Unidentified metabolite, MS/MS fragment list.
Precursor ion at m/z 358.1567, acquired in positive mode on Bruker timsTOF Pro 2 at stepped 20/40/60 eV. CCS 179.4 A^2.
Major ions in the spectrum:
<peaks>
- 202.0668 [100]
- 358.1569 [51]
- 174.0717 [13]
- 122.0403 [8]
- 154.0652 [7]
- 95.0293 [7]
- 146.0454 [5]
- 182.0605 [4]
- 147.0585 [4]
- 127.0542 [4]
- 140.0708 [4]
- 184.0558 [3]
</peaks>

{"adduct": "[M+H]+", "formula": "C19H20FN3O3", "smiles": "CN1CCC(C(=O)NCc2ccc(Oc3cccc(F)c3)nc2)CC1=O", "name": "N-{[6-(3-fluorophenoxy)pyridin-3-yl]methyl}-1-methyl-2-oxopiperidine-4-carboxamide"}
